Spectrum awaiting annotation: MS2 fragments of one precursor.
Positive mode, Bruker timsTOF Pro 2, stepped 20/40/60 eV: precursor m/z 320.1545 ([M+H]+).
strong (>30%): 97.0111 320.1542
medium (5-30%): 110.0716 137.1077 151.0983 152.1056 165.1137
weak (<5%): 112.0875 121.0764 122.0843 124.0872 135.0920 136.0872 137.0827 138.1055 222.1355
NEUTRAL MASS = 319.1467
PRECURSOR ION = C15H22N5OS+
FRAGMENTS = 165.1137 C8H13N4+; 151.0983 C7H11N4+; 137.0827 C6H9N4+; 110.0716 C5H8N3+; 97.0111 C5H5S+
FORMULA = C15H21N5OS
RDBE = 8
GROUPS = amide; tertiary amine; thiophene
SMILES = CCc1nnc2n1CCN(CC(=O)N(C)Cc1cccs1)C2
